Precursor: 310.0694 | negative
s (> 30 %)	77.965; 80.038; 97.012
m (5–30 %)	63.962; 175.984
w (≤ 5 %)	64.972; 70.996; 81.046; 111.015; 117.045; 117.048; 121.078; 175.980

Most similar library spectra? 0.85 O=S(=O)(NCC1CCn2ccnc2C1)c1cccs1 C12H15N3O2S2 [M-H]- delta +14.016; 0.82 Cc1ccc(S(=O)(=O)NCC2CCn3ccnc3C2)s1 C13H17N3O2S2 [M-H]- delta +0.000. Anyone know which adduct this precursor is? [M-H]-. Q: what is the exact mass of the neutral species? 311.0762. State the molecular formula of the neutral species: C13H17N3O2S2. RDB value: 7. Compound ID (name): N-({5H,6H,7H,8H-imidazo[1,2-a]pyridin-6-yl}methyl)-5-methylthiophene-2-sulfonamide. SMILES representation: c1(S(=O)(=O)NCC2CCc3nccn3C2)ccc(C)s1. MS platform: Bruker timsTOF Pro 2. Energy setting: 60 eV. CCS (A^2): 173.7.
